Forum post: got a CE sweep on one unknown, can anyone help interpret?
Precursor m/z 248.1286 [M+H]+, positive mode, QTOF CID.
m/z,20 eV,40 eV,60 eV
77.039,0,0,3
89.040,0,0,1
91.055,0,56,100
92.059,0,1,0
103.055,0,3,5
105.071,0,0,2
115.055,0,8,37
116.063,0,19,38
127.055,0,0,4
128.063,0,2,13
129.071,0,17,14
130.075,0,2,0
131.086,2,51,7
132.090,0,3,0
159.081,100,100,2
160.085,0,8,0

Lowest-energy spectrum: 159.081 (C11H11O+) on top. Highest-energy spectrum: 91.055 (C7H7+) on top.
{"fragments": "159.081 C11H11O+; 131.086 C10H11+; 129.071 C10H9+; 128.063 C10H8+; 116.063 C9H8+; 115.055 C9H7+; 91.055 C7H7+", "formula": "C14H17NO3", "smiles": "CN(CC(=O)O)C(=O)c1ccc2c(c1)CCCC2"}
